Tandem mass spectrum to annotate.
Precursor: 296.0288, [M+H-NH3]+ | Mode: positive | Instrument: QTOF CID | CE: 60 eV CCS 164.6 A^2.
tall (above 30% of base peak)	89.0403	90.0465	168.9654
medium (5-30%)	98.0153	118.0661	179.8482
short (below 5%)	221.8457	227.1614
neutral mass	312.0473
precursor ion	C13H15BrNO2+
fragments	168.9654 C7H6Br+, 90.0465 C7H6+, 89.0403 C7H5+
formula	C13H17BrN2O2
smiles	C(N)(=O)C(C)(C)CNC(=O)c1cccc(Br)c1C
